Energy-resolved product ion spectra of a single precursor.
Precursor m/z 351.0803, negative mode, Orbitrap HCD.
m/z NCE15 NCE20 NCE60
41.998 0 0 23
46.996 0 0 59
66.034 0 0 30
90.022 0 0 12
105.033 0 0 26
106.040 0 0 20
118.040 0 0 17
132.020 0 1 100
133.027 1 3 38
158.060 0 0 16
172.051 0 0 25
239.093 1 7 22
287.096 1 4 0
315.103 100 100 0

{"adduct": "[M+Cl]-", "fragments": "315.103 C14H15N6OS-; 66.034 C4H4N-; 46.996 CH3S-; 41.998 CNO-", "formula": "C14H16N6OS", "smiles": "CSCCC(C(=O)Nc1ccn2nnnc2c1)n1cccc1"}
